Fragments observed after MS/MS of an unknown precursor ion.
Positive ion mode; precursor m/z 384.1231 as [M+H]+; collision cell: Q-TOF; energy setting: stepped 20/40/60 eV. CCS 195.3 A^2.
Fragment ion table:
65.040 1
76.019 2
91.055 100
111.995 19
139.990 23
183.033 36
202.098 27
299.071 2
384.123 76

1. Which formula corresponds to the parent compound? C19H18ClN5O2
2. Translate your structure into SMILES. O=C(c1cncc(Cl)c1)N1CCOCC1c1ncn(Cc2ccccc2)n1
